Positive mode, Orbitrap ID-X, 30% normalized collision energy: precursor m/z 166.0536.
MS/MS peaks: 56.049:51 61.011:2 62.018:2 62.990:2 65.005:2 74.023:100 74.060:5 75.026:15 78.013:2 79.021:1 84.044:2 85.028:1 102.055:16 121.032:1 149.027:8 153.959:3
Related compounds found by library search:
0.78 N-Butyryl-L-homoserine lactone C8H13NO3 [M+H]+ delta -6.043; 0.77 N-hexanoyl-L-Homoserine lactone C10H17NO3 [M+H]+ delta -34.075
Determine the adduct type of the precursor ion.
[M+H]+
Candidate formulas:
C5H11NO3S (+2.2 ppm), C5H9ClFN3 (-3.5 ppm)
Formula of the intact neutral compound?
C5H11NO3S
Peak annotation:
149.027 C5H9O3S+; 102.055 C4H8NO2+; 75.026 C3H7S+; 74.060 C3H8NO+; 74.023 C2H4NO2+; 56.049 C3H6N+
Name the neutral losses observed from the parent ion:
H3N (ammonia) to 149.027
Q: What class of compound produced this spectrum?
Organic acids and derivatives > Carboxylic acids and derivatives > Amino acids, peptides, and analogues
How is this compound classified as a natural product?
Amino acids and Peptides > Small peptides > Aminoacids
Resolved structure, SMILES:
C[S+]([O-])CCC(N)C(=O)O
Identify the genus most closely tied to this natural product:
Bombyx
